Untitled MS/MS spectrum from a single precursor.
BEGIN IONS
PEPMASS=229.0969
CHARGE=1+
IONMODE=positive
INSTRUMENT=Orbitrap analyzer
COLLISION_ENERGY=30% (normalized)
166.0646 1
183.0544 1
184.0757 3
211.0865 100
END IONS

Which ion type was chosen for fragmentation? [M+H]+
If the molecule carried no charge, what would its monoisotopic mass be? 228.0899
Looking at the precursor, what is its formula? C13H13N2O2+
What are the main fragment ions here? 211.0865 C13H11N2O+
What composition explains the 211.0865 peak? C13H11N2O+
Formula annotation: C13H12N2O2
Rings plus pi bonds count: 9
Structural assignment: O=C(O)c1ccccc1-n1ccc(C2CC2)n1
So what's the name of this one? 2-(3-cyclopropyl-1H-pyrazol-1-yl)benzoic acid
